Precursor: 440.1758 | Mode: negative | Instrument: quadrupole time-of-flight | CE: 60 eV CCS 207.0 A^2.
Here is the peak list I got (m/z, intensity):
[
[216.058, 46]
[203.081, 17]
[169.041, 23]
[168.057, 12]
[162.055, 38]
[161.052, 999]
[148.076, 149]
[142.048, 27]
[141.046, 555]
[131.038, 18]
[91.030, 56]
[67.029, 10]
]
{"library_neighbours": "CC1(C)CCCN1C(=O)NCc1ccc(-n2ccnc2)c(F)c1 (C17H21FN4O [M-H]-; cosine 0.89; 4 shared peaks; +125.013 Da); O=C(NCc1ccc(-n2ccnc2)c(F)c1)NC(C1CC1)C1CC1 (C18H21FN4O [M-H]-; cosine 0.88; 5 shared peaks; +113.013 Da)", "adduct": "[M+HCOO]-", "formula": "C21H22FN5O2", "fragments": "161.052 C9H6FN2-; 148.076 C9H10NO-; 141.046 C9H5N2-", "smiles": "c1cncn1-c1ccc(CNC(=O)NCc2ccc(C(=O)N(C)C)cc2)cc1F"}
